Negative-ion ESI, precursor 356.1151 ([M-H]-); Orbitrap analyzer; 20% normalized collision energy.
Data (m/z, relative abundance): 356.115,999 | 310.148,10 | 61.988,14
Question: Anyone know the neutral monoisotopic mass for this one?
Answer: 357.1226
Question: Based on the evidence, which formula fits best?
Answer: C20H15N5O2
